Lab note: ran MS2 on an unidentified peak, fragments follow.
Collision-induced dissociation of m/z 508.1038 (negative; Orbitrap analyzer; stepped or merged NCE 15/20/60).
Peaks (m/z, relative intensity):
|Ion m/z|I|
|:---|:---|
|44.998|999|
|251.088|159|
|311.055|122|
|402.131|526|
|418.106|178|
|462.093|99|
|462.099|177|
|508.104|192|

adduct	[M+HCOO]-
neutral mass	463.1061
precursor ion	C25H20BFNO7S-
formula	C24H19BFNO5S
smiles	O=C1SC(=Cc2ccc(OCc3cccc(B(O)O)c3)cc2)C(=O)N1Cc1ccc(F)cc1
